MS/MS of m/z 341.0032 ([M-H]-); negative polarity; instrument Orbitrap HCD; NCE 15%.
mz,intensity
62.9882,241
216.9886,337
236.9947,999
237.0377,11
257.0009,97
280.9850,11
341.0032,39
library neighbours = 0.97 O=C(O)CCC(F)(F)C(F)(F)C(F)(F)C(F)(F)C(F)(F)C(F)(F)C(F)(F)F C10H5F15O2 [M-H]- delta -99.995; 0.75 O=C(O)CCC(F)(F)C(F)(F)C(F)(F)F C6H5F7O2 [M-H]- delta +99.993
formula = C8H5F11O2
precursor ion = C8H4F11O2-
fragments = 257.0009 C7H2F9-; 236.9947 C7HF8-
groups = carboxylic acid; trifluoromethyl
smiles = O=C(O)CCC(F)(F)C(F)(F)C(F)(F)C(F)(F)C(F)(F)F
name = 2H,2H,3H,3H-Perfluorooctanoic acid
